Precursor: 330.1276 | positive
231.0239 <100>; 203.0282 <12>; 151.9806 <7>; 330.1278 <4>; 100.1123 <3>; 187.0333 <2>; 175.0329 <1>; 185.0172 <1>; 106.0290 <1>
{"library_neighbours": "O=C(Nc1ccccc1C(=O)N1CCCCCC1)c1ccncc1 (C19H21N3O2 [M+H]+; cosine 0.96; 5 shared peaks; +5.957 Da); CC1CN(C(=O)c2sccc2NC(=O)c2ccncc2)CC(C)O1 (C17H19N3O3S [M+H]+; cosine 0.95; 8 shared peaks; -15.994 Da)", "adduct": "[M+H]+", "formula": "C17H19N3O2S", "fragments": "231.0239 C11H7N2O2S+, 203.0282 C10H7N2OS+, 151.9806 C6H2NO2S+", "groups": "amide, pyridine, thiophene", "smiles": "C=C(C)CN(CC)C(=O)c1sccc1NC(=O)c1ccncc1", "instrument": "Bruker timsTOF Pro 2", "collision_energy": "stepped 20/40/60 eV", "ccs": "185.6"}
